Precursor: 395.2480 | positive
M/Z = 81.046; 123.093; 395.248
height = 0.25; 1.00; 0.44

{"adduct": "[M+H]+", "formula": "C20H34N4O2S", "precursor_ion": "C20H35N4O2S+", "fragments": "123.093 C7H11N2+, 81.046 C4H5N2+", "groups": "tertiary amine; sulfonamide; pyrazole", "smiles": "CCCn1cc(CN2CCCN(S(=O)(=O)CC34CCC(CC3)C4)CC2)cn1", "instrument": "Bruker timsTOF Pro 2", "collision_energy": "20/40/60 eV combined", "ccs": "198.7"}
